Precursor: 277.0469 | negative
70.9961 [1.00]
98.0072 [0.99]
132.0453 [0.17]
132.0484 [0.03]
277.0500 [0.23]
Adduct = [M-H]-
Candidate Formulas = C10H10ClF3N4 (-1.6 ppm), C13H14N2OS2 (-2.1 ppm), C9H14ClF3O4 (+3.3 ppm), C10H7FN6O3 (-7.9 ppm), C11H19O2PS2 (-8.0 ppm); 52 CHNOPSFCl formulas within 10 ppm
Formula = C13H14N2OS2
Smiles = CSCc1ccccc1NC(=O)c1scnc1C
Instrument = Bruker timsTOF Pro 2
Collision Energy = 20/40/60 eV combined
Ccs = 161.4
